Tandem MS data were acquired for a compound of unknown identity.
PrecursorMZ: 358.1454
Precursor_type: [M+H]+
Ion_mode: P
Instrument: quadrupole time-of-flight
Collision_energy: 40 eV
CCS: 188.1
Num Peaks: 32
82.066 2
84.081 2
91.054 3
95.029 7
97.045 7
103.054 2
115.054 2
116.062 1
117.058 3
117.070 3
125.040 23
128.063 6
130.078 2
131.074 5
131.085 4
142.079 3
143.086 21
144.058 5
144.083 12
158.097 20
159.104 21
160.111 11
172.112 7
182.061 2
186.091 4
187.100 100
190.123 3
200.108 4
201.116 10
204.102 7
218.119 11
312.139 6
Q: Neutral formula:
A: C20H20FNO4
Q: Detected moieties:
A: carboxylic acid; amide; benzene ring; piperidine; aryl fluoride
Q: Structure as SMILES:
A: c1cccc(C2(C(=O)O)CCN(C(=O)COc3ccc(F)cc3)CC2)c1
